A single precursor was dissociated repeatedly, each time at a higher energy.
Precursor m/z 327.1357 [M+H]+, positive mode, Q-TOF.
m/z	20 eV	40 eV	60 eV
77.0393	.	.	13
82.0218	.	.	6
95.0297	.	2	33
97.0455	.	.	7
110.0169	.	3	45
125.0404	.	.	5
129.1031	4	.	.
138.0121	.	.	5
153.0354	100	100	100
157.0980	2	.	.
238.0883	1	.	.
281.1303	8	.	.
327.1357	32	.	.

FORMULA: C15H19FN2O5
SMILES: c1(C(=O)N2CC(O)C(N(C)CC(=O)O)C2)ccc(OC)cc1F
